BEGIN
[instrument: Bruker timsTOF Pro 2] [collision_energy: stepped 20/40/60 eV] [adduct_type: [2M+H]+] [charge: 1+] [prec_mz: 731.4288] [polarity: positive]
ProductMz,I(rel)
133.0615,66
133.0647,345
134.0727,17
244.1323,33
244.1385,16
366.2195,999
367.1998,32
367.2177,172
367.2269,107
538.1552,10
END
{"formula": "C22H27N3O2", "precursor_ion": "C44H55N6O4+", "smiles": "Cc1cc(C)cc(C(=O)N2CCCC(C(=O)NC(C)c3ccncc3)C2)c1"}
